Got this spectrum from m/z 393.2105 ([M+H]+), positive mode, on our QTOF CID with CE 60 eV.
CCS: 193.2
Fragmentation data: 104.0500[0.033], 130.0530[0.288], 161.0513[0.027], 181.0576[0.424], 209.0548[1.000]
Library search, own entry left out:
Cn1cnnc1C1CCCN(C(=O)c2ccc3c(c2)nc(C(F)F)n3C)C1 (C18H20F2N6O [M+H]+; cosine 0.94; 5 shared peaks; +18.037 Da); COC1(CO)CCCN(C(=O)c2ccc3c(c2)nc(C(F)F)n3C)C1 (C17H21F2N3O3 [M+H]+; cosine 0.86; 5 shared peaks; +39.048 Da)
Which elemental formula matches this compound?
C20H26F2N4O2
What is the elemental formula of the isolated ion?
C20H27F2N4O2+
Formula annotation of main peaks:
181.0576 C9H7F2N2+, 130.0530 C8H6N2+
Functional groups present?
amide, tertiary amine, benzene ring, piperidine, morpholine, imidazole
Output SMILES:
CC1CN(C2CCN(C(=O)c3ccc4c(c3)nc(C(F)F)n4C)CC2)CCO1
